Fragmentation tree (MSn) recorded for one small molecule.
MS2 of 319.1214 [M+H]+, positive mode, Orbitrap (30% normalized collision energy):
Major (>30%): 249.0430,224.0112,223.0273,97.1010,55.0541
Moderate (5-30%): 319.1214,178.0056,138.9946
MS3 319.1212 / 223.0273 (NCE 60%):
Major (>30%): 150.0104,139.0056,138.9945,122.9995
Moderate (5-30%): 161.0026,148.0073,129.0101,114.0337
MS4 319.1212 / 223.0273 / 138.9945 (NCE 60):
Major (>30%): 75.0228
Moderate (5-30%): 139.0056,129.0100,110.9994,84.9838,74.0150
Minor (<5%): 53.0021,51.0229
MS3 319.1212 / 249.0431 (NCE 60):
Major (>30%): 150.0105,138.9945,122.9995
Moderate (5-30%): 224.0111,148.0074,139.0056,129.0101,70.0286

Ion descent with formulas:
C17H20ClN2O2+, minus C7H12 gives C10H8ClN2O2+
C17H20ClN2O2+, minus C5H10 gives C12H10ClN2O2+
Formula: C17H19ClN2O2
Smiles: CC1CCCC(C)N1C(=O)c1cc(-c2ccccc2Cl)on1
Name: 1-{[5-(2-chlorophenyl)-3-isoxazolyl]carbonyl}-2,6-dimethylpiperidine
